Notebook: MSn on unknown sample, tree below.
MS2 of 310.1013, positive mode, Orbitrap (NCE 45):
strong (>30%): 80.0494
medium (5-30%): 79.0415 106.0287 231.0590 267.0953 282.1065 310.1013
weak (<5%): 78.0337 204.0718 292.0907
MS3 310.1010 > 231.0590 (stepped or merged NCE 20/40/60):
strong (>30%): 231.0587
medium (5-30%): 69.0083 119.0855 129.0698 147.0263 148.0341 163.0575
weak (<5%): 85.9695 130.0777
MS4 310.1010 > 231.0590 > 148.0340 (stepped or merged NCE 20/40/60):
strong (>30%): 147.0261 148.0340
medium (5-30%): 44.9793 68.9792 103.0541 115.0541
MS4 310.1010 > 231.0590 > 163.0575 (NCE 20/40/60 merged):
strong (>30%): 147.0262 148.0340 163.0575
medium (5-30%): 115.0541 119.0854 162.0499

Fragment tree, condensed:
C17H16N3OS+ -(C5H5N)-> C12H11N2OS+
{"adduct": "[M+H]+", "formula": "C17H15N3OS", "smiles": "O=C(Nc1nc(-c2ccc(C)c(C)c2)cs1)c1ccncc1"}
